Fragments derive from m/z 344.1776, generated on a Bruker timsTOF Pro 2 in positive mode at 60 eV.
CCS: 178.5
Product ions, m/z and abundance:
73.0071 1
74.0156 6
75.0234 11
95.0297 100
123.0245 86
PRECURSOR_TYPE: [M+H]+
Molecular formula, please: C19H22FN3O2
Putative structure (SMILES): CC(C)c1noc(C23CCCC2CN(C(=O)c2ccc(F)cc2)C3)n1
